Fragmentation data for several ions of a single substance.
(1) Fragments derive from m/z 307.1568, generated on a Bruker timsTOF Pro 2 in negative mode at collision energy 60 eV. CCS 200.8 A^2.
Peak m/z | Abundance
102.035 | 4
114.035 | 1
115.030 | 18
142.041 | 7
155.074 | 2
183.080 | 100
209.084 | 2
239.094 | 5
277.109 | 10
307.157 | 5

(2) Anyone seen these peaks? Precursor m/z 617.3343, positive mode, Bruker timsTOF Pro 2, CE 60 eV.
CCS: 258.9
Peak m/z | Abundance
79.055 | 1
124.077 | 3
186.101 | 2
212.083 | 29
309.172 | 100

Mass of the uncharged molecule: 308.1641 from 307.1568 as [M-H]-; 308.1635 from 617.3343 as [2M+H]+.
FORMULA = C18H20N4O
FRAGMENTS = from the [M-H]- precursor, 277.109 C16H13N4O-, 239.094 C13H11N4O-, 183.080 C13H11O-, 142.041 C8H4N3-, 102.035 C7H4N-
SMILES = O=C(c1ccc(-c2nc(C3CC3)n[nH]2)cc1)N1CC2CCC1C2
NAME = 2-[4-(3-cyclopropyl-1H-1,2,4-triazol-5-yl)benzoyl]-2-azabicyclo[2.2.1]heptane
